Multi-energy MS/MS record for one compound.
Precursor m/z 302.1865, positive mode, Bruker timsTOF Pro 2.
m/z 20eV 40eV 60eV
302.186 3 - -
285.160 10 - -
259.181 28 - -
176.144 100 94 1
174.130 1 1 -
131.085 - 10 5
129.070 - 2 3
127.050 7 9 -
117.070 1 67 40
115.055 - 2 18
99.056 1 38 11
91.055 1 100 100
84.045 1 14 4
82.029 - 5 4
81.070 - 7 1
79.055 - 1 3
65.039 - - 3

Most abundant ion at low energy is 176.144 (C12H18N+); at high energy it is 91.055 (C7H7+).
1. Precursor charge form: [M+H]+
2. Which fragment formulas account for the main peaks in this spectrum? 259.181 C16H23N2O+, 176.144 C12H18N+, 131.085 C10H11+, 117.070 C9H9+, 115.055 C9H7+, 99.056 C4H7N2O+, 91.055 C7H7+, 84.045 C4H6NO+
3. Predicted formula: C17H23N3O2
4. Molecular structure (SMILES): NC(=O)NC1(C(=O)N2CCCC2CCc2ccccc2)CC1
